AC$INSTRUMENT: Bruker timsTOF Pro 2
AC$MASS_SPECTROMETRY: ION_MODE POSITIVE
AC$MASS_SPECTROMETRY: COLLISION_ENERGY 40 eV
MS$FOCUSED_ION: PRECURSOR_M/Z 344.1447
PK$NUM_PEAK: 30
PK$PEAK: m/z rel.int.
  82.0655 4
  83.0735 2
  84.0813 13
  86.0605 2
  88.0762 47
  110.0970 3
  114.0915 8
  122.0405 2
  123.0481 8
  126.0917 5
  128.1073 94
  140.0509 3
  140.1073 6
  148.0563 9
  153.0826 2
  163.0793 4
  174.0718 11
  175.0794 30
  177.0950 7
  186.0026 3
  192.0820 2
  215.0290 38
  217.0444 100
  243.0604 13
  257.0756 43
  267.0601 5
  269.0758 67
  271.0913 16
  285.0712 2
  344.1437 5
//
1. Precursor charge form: [M+H]+
2. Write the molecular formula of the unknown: C15H22FN3O3S
3. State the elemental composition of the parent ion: C15H23FN3O3S+
4. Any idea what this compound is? 3-fluoro-N-methyl-4-{4-methyl-octahydro-2H-pyrido[4,3-b][1,4]oxazin-6-yl}benzene-1-sulfonamide
5. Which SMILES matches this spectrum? CNS(=O)(=O)c1ccc(N2CCC3OCCN(C)C3C2)c(F)c1
